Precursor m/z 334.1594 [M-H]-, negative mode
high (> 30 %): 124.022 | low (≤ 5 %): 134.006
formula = C17H25N3O2S
rdbe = 7
groups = amide, lactam, tertiary amine, thioether, benzene ring
smiles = CCN(CC)CCNC(=O)CC1CSc2ccccc2NC1=O
instrument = Orbitrap ID-X
collision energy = NCE 60
